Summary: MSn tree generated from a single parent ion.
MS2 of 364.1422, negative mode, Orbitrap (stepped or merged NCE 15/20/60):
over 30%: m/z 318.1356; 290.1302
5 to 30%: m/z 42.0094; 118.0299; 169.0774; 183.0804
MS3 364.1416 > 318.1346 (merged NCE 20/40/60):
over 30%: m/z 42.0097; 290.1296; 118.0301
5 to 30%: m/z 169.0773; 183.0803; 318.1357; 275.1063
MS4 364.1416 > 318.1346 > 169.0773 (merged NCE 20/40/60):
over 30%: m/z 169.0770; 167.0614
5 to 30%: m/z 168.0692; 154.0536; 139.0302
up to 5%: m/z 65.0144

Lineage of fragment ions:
C19H18N5O3- -(CH2O2)-> C18H16N5O-
adduct	[M+HCOO]-
formula	C18H17N5O
smiles	c1cc(OC)ccc1-n1nnnc1-c1c[nH]c2c(C)c(C)ccc12
